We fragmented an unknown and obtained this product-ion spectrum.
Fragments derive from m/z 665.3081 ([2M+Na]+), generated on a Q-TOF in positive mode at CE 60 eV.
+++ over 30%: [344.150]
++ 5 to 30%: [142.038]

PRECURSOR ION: C36H38N10NaO2+
FRAGMENTS: 142.038 C6H5N3Na+
FORMULA: C18H19N5O
RDBE: 12
GROUPS: amide, aniline nitrogen, benzene ring, imidazole
SMILES: CC1CN(C)c2ccccc2CN1C(=O)c1nccn2ccnc12
